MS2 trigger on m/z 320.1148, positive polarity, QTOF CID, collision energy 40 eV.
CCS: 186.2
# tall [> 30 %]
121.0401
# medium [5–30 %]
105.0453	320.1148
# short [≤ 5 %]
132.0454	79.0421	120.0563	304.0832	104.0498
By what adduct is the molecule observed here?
[M+H]+
Candidate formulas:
C17H13N5O2 (+1.9 ppm), C7H19F2N7OS2 (+4.6 ppm), C14H17N5O2S (-8.7 ppm); 52 CHNOPSFCl formulas within 10 ppm
Chemical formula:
C17H13N5O2
Annotated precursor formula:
C17H14N5O2+
Can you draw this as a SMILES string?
o1nc(-c2ccncc2)nc1-c1cc(C2CC2)nc2onc(C)c12
